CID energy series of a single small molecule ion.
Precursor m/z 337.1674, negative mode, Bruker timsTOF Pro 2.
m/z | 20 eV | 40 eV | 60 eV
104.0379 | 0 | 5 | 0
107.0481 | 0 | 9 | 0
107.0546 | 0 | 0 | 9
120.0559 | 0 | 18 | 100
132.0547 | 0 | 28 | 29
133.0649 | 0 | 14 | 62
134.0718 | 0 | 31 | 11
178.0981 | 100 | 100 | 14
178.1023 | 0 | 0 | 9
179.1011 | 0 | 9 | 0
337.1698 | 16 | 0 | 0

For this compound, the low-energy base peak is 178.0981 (C9H12N3O-) and the high-energy base peak is 120.0559 (C6H6N3-).
1. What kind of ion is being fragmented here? [M-H]-
2. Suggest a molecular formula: C19H22N4O2
3. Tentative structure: C1(NC(=O)Nc2ccc(N3CCOCC3)nc2)CCc2ccccc21
